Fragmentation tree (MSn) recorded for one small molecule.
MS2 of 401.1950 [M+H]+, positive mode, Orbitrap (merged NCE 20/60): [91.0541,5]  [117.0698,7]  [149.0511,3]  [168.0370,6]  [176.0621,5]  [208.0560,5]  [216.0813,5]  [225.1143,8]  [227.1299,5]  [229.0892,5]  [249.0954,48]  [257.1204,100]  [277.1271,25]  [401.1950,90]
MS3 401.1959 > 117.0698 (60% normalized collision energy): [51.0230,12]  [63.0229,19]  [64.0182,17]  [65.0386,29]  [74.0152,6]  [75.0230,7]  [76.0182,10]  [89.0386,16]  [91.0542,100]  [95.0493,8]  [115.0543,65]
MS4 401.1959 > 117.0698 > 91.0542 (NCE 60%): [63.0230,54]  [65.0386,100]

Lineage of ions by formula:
C22H24F3N4+ -(C13H15F3N4)-> C9H9+ -(C2H2)-> C7H7+
1. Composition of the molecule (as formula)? C22H23F3N4
2. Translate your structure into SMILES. FC(F)(F)c1c(N2CCC(c3ccccc3)CC2)ccn2c(CC3CC3)nnc12
